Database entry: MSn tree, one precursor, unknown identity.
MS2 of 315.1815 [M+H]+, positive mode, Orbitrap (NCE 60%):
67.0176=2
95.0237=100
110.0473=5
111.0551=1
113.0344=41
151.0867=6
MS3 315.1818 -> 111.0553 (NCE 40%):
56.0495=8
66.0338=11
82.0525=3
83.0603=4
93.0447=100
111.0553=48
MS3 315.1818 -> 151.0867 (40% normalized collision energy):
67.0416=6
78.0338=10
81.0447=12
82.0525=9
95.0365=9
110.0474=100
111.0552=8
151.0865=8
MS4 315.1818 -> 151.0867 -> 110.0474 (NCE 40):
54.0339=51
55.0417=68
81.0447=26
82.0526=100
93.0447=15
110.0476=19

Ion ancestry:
C17H23N4O2+ -(C9H12N2O)-> C8H11N2O+ -(C3H5)-> C5H6N2O+
FORMULA	C17H22N4O2
SMILES	CCC(CC)n1nccc1C(=O)N1CC(C)Oc2ncccc21
